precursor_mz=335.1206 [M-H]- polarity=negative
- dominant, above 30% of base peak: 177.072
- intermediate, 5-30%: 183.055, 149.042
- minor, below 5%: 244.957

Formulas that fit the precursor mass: C20H17FN2O2 (+1.4 ppm), C10H18F2N8OS (-4.0 ppm), C16H13FN8 (+9.4 ppm), C9H21N8O2PS (+9.8 ppm); 62 CHNOPSFCl formulas within 10 ppm
State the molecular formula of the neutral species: C20H17FN2O2
Q: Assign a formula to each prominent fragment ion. 183.055 C11H7N2O-; 177.072 C11H10FO-; 149.042 C9H6FO-
Which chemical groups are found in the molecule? amide, nitrile, benzene ring, aryl fluoride
Suggested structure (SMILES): N#Cc1ccc(CNC(=O)C2CC23CCOc2ccc(F)cc23)cc1
Name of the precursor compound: (2'S,4R)-N-[(4-cyanophenyl)methyl]-6-fluoro-2,3-dihydrospiro[1-benzopyran-4,1'-cyclopropane]-2'-carboxamide
Which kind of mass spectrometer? Bruker timsTOF Pro 2
Energy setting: 40 eV
CCS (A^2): 201.7
